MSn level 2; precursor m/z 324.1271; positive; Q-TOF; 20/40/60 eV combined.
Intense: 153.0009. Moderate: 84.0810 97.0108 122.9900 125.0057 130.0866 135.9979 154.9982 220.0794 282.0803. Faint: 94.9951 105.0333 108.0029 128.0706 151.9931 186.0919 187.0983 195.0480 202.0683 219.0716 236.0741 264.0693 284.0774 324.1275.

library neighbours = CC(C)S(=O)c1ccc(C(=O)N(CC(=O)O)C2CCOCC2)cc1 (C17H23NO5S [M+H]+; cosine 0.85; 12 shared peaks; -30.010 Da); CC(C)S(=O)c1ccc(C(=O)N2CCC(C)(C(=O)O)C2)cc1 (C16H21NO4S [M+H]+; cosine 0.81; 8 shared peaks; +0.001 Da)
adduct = [M+H]+
candidate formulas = C16H21NO4S (+2.1 ppm), C9H15F6N5O (+5.4 ppm), C12H21NO9 (-5.6 ppm), C15H24Cl2FNO (-6.4 ppm), C9H18FN7O3S (+6.9 ppm); 45 CHNOPSFCl formulas within 10 ppm
formula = C16H21NO4S
neutral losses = C3H6 (propene) to 282.0803
smiles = CC(C)S(=O)c1ccc(C(=O)N2CCCCC2C(=O)O)cc1
